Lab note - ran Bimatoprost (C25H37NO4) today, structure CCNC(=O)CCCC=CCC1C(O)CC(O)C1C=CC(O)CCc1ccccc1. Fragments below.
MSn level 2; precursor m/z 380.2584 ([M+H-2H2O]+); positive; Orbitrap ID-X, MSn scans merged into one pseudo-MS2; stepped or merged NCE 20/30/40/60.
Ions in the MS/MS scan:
BEGIN PEAKS
• 91.054|100 "C7H7+"
• 131.085|64 "C10H11+"
• 117.070|56 "C9H9+"
• 46.065|44 "C2H8N+"
• 65.039|36 "C5H5+"
• 115.054|30 "C9H7+"
• 105.070|27 "C8H9+"
• 129.070|21 "C10H9+"
• 143.086|18 "C11H11+"
• 275.180|15 "C21H23+"
• 362.248|14 "C25H32NO+"
• 72.044|13 "C3H6NO+"
• 128.062|12 "C10H8+"
• 171.117|11 "C13H15+"
• 44.013|11 "CH2NO+"
• 102.046|10 "C8H6+"
END PEAKS
